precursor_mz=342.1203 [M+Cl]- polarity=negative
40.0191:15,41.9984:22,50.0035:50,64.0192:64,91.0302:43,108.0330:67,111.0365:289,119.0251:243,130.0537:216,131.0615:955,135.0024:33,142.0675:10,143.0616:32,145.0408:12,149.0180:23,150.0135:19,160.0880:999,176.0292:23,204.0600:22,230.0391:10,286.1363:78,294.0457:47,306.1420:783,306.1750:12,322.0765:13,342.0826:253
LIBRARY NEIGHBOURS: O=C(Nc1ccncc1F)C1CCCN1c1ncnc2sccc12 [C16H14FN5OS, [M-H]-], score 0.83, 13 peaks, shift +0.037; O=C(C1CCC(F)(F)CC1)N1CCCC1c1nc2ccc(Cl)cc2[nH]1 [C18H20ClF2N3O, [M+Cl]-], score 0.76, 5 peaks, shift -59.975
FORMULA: C16H19F2N3O
SMILES: O=C(NCCc1nc2ccccc2[nH]1)C1CCCC(F)(F)C1
INSTRUMENT: Orbitrap ID-X, MSn scans merged into one pseudo-MS2
COLLISION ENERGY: merged NCE 20/30/40/60
